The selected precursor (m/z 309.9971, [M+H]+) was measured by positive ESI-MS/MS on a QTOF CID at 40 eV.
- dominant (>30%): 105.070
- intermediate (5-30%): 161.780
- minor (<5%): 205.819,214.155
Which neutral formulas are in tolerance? C10H12ClNO4S2 (+0.6 ppm), C6H8ClF3N3O4P (+1.7 ppm), C9H10ClFN3O2PS (-1.8 ppm), C13H5F2NO4S (-3.0 ppm), C8HClFN9O2 (-8.9 ppm); 64 CHNOPSFCl formulas within 10 ppm. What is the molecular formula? C10H12ClNO4S2. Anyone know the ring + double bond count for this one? 5. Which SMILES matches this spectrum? CC1CCN(S(=O)(=O)c2ccc(Cl)s2)C1C(=O)O. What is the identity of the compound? 1-[(5-chlorothiophen-2-yl)sulfonyl]-3-methylpyrrolidine-2-carboxylic acid.
